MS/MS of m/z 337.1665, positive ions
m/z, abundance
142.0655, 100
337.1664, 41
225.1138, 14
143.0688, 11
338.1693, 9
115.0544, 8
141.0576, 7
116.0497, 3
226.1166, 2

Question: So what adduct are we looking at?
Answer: [M+H]+
Question: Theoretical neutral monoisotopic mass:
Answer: 336.1586
Question: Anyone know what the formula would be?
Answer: C19H20N4O2
Question: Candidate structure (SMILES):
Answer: n1c(NC(=O)CC2CCCO2)ccn1Cc1cccc2cccnc12
Question: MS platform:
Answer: Bruker timsTOF Pro 2
Question: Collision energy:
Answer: 20/40/60 eV combined
Question: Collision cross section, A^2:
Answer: 180.1
